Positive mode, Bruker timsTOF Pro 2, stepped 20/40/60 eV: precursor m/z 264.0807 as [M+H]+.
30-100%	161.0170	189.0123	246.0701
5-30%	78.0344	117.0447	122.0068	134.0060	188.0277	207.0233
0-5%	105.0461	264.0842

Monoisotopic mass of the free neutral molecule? 263.0728
What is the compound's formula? C12H13N3O2S
double_bond_equivalents: 8
Molecular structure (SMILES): CC(CO)NC(=O)c1csc(-c2ccccn2)n1
